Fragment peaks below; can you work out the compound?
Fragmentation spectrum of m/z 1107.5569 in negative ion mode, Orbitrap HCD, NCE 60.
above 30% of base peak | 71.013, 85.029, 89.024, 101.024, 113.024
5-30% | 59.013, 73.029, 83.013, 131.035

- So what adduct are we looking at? [M+HCOO]-
- Elemental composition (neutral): C52H86O22
- Name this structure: desglucoanagalloside B
- What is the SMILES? O1CC(OC2OC(CO)C(O)C(O)C2OC2OCC(O)C(O)C2O)C(O)C(OC2OC(CO)C(O)C(O)C2O)C1OC1CCC2(C)C(CCC3(C)C2CCC24OCC5(CCC(C)(C)CC52)C(O)CC34C)C1(C)CO
- Family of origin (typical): Primulaceae
